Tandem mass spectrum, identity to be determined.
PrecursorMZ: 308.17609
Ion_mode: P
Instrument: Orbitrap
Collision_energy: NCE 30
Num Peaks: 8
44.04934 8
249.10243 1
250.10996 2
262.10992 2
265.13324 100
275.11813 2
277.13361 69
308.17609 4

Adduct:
[M+H]+
NEUTRAL_LOSSES:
CH5N (methylamine) to 277.13361
What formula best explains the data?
C19H21N3O
DBE:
11
Classification:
Benzazepines
Which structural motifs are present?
aldehyde, tertiary amine, benzene ring, imidazole
Title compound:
Alcaftadine
Inferred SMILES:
CN1CCC(=C2c3ccccc3CCn3c(C=O)cnc32)CC1
